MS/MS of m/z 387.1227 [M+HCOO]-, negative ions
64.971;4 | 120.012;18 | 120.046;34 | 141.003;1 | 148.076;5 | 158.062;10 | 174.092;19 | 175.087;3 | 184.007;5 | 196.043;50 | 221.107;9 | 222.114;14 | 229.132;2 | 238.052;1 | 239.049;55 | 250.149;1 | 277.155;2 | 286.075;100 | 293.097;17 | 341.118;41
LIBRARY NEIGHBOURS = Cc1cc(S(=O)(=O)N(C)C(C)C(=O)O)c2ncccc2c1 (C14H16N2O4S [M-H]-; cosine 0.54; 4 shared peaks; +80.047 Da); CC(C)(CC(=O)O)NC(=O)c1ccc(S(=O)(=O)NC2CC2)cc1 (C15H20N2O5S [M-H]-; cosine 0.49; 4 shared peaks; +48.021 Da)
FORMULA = C15H22N2O5S
PRECURSOR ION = C16H23N2O7S-
FRAGMENTS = 341.118 C15H21N2O5S-; 286.075 C12H16NO5S-; 239.049 C10H11N2O3S-; 196.043 C9H10NO2S-; 120.046 C7H6NO-
NEUTRAL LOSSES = CH2O2 (formic acid from the adduct) to 341.118
SMILES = C=CCNS(=O)(=O)c1cccc(C(=O)NCC(C)(CO)CO)c1
INSTRUMENT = Bruker timsTOF Pro 2
COLLISION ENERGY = 40 eV
CCS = 184.9
